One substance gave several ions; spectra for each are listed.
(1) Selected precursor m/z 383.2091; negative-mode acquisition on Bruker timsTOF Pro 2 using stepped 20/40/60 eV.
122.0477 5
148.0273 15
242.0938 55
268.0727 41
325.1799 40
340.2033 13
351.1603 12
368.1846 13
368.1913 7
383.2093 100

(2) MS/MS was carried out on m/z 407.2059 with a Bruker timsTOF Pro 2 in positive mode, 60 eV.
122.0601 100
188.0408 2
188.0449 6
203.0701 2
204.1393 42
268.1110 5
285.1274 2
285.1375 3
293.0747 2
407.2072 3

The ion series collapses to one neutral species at 384.2164 from 383.2091 as [M-H]-; 384.2167 from 407.2059 as [M+Na]+.
Question: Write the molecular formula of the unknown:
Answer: C21H28N4O3
Question: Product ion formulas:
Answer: from the [M-H]- precursor, 368.1846 C20H24N4O3-; 351.1603 C20H21N3O3-; 340.2033 C20H26N3O2-; 268.0727 C14H10N3O3-; 148.0273 C7H4N2O2-
Question: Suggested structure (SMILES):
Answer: COc1ccc(NC(=O)c2cc(C)n(C3CCCCC3)c2C)cc1NC(N)=O
